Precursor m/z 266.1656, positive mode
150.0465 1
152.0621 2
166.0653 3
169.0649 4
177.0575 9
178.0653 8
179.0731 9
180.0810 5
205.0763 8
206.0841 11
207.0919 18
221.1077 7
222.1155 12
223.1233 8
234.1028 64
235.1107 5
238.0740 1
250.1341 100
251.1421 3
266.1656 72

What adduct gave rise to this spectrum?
[M+H]+
Neutral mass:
265.1579
Formula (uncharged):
C17H19N3
What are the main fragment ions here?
250.1341 C16H16N3+, 222.1155 C15H14N2+, 207.0919 C14H11N2+, 206.0841 C14H10N2+, 179.0731 C13H9N+
What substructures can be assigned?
aniline nitrogen, benzene ring, pyridine
Tentative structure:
CN(C)c1ccc2cc3ccc(N(C)C)cc3nc2c1
Which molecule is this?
Acridine orange
Which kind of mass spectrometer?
Orbitrap ID-X, MSn scans merged into one pseudo-MS2
CE:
merged NCE 20/40/60
